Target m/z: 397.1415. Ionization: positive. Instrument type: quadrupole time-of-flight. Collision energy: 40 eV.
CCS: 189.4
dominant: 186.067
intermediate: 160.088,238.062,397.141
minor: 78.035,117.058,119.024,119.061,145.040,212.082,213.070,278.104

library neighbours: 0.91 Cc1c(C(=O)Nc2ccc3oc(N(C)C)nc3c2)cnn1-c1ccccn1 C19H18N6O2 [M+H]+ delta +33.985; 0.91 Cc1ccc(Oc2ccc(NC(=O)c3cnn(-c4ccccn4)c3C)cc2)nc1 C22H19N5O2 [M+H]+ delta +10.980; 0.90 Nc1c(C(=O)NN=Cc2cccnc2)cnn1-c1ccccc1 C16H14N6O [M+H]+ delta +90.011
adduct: [M+H]+
candidate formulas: C22H16N6O2 (+1.9 ppm), C18H30ClFO2S2 (-4.4 ppm), C10H24Cl2F2N8O2 (-6.3 ppm); 164 CHNOPSFCl formulas within 10 ppm
formula: C22H16N6O2
smiles: Cc1c(C(=O)Nc2ccc(Oc3cccc(C#N)c3)nc2)cnn1-c1ccccn1
name: N-[6-(3-cyanophenoxy)pyridin-3-yl]-5-methyl-1-(pyridin-2-yl)-1H-pyrazole-4-carboxamide
